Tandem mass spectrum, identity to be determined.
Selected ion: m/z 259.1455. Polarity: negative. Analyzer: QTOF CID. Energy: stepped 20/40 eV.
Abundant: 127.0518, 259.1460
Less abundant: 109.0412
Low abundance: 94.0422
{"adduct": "[M-H]-", "formula": "C15H20N2O2", "groups": "amide, lactam, benzene ring", "smiles": "CCC(CNC(=O)C1CCC(=O)N1)c1ccccc1"}
